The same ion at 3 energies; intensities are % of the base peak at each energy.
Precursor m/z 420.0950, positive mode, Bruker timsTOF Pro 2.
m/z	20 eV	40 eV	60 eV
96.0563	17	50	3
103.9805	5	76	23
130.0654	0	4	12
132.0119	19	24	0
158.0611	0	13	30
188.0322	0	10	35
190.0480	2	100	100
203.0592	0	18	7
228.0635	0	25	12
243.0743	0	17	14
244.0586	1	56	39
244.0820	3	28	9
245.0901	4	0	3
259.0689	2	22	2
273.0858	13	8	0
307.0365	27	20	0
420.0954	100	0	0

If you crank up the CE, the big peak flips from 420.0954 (C15H17F3N5O4S+) to 190.0480 (C8H7F3NO+).
Question: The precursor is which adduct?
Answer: [M+H]+
Question: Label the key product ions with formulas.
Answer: 307.0365 C11H10F3N2O3S+, 259.0689 C11H10F3N2O2+, 243.0743 C11H10F3N2O+, 228.0635 C11H9F3NO+, 190.0480 C8H7F3NO+, 188.0322 C8H5F3NO+, 130.0654 C9H8N+, 103.9805 C2H2NO2S+
Question: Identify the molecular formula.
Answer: C15H16F3N5O4S
Question: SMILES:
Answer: CCn1nncc1S(=O)(=O)NC1CCN(c2cccc(OC(F)(F)F)c2)C1=O
